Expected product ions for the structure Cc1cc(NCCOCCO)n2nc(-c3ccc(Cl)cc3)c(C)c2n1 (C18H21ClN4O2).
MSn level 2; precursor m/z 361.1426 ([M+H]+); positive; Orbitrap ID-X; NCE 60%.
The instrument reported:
45.0333 100
68.0491 8
83.0600 15
109.0756 8
119.0600 21
121.0757 6
135.0913 24
136.0865 83
162.1022 72
232.0633 12
273.0899 10
299.1056 9
